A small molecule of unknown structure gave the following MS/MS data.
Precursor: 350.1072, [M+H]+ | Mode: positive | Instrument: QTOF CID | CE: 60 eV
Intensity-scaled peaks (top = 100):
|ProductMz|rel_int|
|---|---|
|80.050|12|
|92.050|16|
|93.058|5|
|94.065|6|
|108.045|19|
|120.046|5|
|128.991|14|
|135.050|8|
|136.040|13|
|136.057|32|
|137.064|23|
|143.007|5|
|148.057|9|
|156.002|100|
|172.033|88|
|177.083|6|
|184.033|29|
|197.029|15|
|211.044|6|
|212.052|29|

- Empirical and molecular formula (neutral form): C17H17ClFN3O2
- Functional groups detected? carboxylic acid; tertiary amine; aniline nitrogen; benzene ring; pyridine; piperazine; aryl fluoride
- Identify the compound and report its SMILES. O=C(O)c1cccnc1CN1CCN(c2ccc(F)cc2Cl)CC1
